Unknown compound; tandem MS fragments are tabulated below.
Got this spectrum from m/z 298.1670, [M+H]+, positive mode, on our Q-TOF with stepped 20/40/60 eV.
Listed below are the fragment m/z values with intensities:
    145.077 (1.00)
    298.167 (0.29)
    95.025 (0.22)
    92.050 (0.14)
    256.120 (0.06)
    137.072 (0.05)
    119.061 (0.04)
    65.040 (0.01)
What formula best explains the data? C16H19N5O
Name: N-[(1S)-1-(1H-1,3-benzodiazol-2-yl)ethyl]-1-(propan-2-yl)-1H-pyrazole-5-carboxamide
Structure, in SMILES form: n1(C(C)C)nccc1C(=O)NC(C)c1nc2ccccc2[nH]1
